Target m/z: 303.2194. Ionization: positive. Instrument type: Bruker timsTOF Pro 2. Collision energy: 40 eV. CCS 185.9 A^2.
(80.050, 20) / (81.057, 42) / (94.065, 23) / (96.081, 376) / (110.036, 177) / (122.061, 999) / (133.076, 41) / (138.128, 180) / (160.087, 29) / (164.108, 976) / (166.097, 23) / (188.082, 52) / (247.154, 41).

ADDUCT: [M+H]+
CANDIDATE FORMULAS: C14H27FN4O2 (+1.1 ppm), C16H31ClN2O (-1.2 ppm), C17H26N4O (+4.8 ppm), C12H26F4N4 (+9.1 ppm), C10H23FN10 (+9.9 ppm); 9 CHNOPSFCl formulas within 10 ppm
FORMULA: C17H26N4O
FRAGMENTS: 247.154 C13H19N4O+; 188.082 C10H10N3O+; 164.108 C10H14NO+; 138.128 C9H16N+; 133.076 C8H9N2+; 122.061 C7H8NO+; 110.036 C4H4N3O+; 96.081 C6H10N+
SMILES: Cc1cc(C(=O)Nc2cnn(CC(C)C)c2)c(C)n1C(C)C
NAME: 2,5-dimethyl-N-[1-(2-methylpropyl)-1H-pyrazol-4-yl]-1-(propan-2-yl)-1H-pyrrole-3-carboxamide
